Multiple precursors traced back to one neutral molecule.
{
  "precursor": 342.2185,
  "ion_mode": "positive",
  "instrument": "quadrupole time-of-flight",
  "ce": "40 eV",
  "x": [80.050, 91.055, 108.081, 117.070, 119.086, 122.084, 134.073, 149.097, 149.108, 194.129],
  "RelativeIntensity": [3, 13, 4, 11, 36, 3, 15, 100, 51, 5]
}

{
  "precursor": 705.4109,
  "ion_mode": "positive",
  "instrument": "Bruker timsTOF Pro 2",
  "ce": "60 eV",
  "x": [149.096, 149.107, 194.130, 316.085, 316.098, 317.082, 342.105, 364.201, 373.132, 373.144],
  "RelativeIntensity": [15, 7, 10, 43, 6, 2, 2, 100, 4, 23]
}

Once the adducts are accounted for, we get 341.2112 from 342.2185 as [M+H]+, 341.2108 from 705.4109 as [2M+Na]+.
Formula: C20H27N3O2
Fragments: from the [M+H]+ precursor, 149.108 C9H13N2+, 149.097 C10H13O+, 134.073 C7H8N3+, 119.086 C9H11+, 91.055 C7H7+
Name: 3-[1-(2-methoxy-5-methylphenyl)ethyl]-1-methyl-1-[1-(pyridin-4-yl)propyl]urea
Smiles: CCC(c1ccncc1)N(C)C(=O)NC(C)c1cc(C)ccc1OC
